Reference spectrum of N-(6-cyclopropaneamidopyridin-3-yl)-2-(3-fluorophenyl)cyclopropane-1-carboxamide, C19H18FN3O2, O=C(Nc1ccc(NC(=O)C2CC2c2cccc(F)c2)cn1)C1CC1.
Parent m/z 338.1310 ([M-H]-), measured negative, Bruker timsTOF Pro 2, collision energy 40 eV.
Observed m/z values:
tall [above 30% of base peak]: 135.0614	161.0407	176.0825 | medium [5-30%]: 107.0490	108.0564	133.0459	134.0361	202.0618	270.1056	338.1320 | short [below 5%]: 109.0443	115.0545
